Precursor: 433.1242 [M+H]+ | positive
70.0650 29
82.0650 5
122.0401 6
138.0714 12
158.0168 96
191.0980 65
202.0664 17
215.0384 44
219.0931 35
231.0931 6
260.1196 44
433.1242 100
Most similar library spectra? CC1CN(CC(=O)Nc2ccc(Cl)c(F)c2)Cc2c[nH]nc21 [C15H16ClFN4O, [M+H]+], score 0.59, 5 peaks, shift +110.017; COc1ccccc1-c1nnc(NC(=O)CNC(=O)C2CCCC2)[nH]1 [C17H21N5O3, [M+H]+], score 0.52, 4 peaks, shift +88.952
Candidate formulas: C21H19ClF2N4O2 (+1.1 ppm), C20H23ClF2O6 (+4.2 ppm), C17H20N8O2S2 (+4.3 ppm), C21H28Cl2FO2P (-4.3 ppm), C15H19F6N4O2P (+4.5 ppm); 137 CHNOPSFCl formulas within 5 ppm
Which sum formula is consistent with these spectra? C21H19ClF2N4O2
Canonical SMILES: O=C(CN1CCC2(CC1)N=C(c1cccc(F)c1)C(=O)N2)Nc1ccc(F)c(Cl)c1
Which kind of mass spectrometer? Orbitrap ID-X
Collision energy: NCE 20/30/60 merged
